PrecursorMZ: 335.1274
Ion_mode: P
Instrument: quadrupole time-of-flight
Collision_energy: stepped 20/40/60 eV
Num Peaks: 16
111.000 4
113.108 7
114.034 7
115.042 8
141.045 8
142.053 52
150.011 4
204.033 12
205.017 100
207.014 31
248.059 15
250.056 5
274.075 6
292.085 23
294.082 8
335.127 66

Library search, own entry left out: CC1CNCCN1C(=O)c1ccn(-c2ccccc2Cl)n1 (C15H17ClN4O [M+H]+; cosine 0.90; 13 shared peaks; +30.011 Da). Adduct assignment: [M+H]+. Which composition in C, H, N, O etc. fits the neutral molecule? C16H19ClN4O2. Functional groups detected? amide, alcohol, tertiary amine, benzene ring, piperazine, pyrazole, aryl chloride. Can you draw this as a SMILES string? O=C(c1ccn(-c2ccccc2Cl)n1)N1CCN(CCO)CC1.
